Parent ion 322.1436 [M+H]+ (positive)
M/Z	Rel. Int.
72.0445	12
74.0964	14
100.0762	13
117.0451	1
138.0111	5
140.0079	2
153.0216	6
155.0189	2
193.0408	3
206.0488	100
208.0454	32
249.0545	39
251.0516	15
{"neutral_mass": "321.1356", "formula": "C15H20ClN5O", "smiles": "CCN(CC)C(=O)NCCc1nc(-c2ccc(Cl)cc2)n[nH]1", "instrument": "Bruker timsTOF Pro 2", "collision_energy": "40 eV", "ccs": "176.9"}
